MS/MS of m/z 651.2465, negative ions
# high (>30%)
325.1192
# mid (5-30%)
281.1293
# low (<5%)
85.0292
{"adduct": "[2M-H]-", "formula": "C18H18N2O4", "groups": "carboxylic acid; amide; benzene ring; pyrrolidine", "smiles": "O=C(O)C1CCCN1C(=O)c1nc(-c2ccccc2)oc1C1CC1", "instrument": "Bruker timsTOF Pro 2", "collision_energy": "20/40/60 eV combined", "ccs": "241.6"}
